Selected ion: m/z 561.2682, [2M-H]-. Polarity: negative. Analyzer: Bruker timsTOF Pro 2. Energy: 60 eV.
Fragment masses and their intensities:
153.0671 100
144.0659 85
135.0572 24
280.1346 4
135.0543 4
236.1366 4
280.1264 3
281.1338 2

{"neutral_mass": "281.1376", "precursor_ion": "C26H37N6O8-", "fragments": "144.0659 C6H10NO3-; 135.0572 C7H7N2O-", "formula": "C13H19N3O4", "rdbe": "6", "groups": "carboxylic acid; amide; morpholine; pyrazole", "smiles": "Cc1n[nH]c(C)c1CC(=O)N1CCOC(CC(=O)O)C1"}
